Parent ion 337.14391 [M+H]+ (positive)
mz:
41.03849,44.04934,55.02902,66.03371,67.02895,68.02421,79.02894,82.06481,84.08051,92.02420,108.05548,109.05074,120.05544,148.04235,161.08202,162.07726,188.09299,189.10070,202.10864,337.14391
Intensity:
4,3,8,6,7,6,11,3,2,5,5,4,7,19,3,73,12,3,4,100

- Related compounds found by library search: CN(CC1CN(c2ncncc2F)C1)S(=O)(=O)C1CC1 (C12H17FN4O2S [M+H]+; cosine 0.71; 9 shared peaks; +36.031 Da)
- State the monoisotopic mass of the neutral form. 336.1368
- Possible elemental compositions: C14H20N6O2S (-0.6 ppm), C12H14F2N10 (-1.4 ppm), C10H23ClF2N4O4 (-2.8 ppm); 29 CHNOPSFCl formulas within 5 ppm
- What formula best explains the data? C14H20N6O2S
- Formula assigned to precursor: C14H21N6O2S+
- Fragment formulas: 188.09299 C9H10N5+; 162.07726 C7H8N5+; 148.04235 C5H10NO2S+; 66.03371 C4H4N+; 41.03849 C3H5+
- Compound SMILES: Cc1cc(N2CC(CN(C)S(=O)(=O)C3CC3)C2)n2ncnc2n1
- Instrument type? Orbitrap ID-X, MSn scans merged into one pseudo-MS2
- Collision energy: merged NCE 20/40/45/60
